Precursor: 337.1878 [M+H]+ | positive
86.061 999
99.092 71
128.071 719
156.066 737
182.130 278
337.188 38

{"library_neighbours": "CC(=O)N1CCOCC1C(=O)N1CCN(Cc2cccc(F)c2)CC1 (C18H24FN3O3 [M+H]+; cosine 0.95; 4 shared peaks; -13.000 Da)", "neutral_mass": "336.1798", "formula": "C16H24N4O4", "fragments": "156.066 C7H10NO3+; 128.071 C6H10NO2+; 86.061 C4H8NO+", "smiles": "CC(=O)N1CCOCC1C(=O)N1CCN(Cc2cc(C)on2)CC1", "instrument": "Bruker timsTOF Pro 2", "collision_energy": "20/40/60 eV combined", "ccs": "176.6"}
